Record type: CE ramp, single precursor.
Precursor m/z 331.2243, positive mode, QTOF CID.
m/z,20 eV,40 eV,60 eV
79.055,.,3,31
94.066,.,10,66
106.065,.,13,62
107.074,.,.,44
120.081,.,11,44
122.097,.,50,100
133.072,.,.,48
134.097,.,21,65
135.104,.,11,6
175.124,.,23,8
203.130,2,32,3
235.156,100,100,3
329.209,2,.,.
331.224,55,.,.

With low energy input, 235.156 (C12H19N4O+) is the prominent product ion; with high energy input, 122.097 (C8H12N+) is.
Adduct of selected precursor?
[M+H]+
Anyone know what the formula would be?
C17H26N6O
2D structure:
n1(C)nccc1CCN1CC(c2nc(COC)n[nH]2)C(C2CC2)C1
